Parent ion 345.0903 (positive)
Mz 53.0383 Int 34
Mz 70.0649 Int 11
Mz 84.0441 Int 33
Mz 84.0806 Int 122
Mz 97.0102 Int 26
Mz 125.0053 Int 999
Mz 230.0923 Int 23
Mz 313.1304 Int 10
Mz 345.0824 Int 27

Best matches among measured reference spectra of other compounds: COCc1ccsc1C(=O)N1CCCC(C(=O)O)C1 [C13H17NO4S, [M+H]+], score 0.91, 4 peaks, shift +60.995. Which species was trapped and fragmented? [M+H]+. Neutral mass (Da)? 344.0831. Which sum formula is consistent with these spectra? C17H16N2O4S. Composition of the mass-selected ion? C17H17N2O4S+. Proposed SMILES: Cc1ccc(C(=O)CC2(O)C(=O)N(CC(N)=O)c3ccccc32)s1. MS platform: Orbitrap ID-X. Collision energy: NCE 20/30/60 merged.
